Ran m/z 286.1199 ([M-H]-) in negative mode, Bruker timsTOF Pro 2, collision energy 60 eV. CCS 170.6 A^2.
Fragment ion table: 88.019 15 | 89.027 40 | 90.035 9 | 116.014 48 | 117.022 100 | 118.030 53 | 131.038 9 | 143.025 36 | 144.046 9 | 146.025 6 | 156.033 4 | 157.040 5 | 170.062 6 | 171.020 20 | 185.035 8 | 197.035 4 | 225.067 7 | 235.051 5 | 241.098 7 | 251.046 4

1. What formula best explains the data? C15H17N3O3
2. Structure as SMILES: CC1CCN(C(=O)c2ccc(C#N)c(O)c2)C(C(N)=O)C1
